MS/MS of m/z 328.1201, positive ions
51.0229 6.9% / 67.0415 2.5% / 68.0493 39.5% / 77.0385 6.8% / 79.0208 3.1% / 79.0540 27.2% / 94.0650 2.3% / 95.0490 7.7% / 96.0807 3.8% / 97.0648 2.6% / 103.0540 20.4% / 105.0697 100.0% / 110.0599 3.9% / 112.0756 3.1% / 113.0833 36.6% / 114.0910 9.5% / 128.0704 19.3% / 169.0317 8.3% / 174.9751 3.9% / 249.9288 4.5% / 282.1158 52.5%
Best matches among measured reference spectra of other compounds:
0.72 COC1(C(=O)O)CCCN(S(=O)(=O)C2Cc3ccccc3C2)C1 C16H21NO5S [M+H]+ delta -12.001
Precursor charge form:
[M+H]+
Calculate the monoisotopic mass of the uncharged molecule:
327.1140
Elemental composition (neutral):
C15H21NO5S
Diagnostic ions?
77.0385 = phenyl
Resolved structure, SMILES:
C(CC1CCOC1)(NS(=O)(=O)c1ccccc1CC)C(=O)O
Instrument:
Orbitrap ID-X, MSn scans merged into one pseudo-MS2
Energy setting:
merged NCE 15/20/40/60
